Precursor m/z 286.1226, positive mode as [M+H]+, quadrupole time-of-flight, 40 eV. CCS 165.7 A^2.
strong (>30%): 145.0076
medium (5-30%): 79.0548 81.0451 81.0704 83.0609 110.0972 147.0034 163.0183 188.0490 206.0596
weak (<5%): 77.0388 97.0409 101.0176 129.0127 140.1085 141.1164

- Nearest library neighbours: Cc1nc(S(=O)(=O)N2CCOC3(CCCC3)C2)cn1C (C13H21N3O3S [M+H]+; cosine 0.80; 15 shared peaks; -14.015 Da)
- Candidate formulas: C12H19N3O3S (+2.1 ppm), C11H21ClFNO4 (+3.5 ppm), C17H16FNO2 (-4.2 ppm); 29 CHNOPSFCl formulas within 10 ppm
- So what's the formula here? C12H19N3O3S
- RDBE: 5
- Contained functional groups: sulfonamide; morpholine; imidazole
- Assigned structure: Cn1cnc(S(=O)(=O)N2CCOC3(CCCC3)C2)c1
